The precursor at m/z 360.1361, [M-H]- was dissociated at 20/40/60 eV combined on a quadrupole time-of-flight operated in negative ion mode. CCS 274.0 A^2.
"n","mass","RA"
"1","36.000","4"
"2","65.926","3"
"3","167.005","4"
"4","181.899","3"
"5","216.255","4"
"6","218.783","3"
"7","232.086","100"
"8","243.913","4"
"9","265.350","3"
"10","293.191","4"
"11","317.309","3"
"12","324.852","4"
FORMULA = C18H20FN3O4
PRECURSOR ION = C18H19FN3O4-
FRAGMENTS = 36.000 C3-
SMILES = Cc1cc(C(NC(=O)c2ccn(C3CCOCC3)n2)C(=O)O)ccc1F
